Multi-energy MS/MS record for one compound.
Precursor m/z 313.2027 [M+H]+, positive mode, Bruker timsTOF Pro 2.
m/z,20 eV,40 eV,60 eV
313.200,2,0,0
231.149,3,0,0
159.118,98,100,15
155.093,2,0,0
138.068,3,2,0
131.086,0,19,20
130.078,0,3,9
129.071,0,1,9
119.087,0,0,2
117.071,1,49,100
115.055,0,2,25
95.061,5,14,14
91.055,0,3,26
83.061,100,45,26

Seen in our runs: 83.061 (C4H7N2+) tops the low-energy scan, 117.071 (C9H9+) tops the high-energy scan.
Q: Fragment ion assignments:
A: 159.118 C12H15+, 131.086 C10H11+, 117.071 C9H9+, 115.055 C9H7+, 95.061 C5H7N2+, 91.055 C7H7+, 83.061 C4H7N2+
Q: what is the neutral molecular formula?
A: C18H24N4O
Q: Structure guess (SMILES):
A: CC(NC(=O)NCc1cnn(C)c1)c1ccc2c(c1)CCCC2
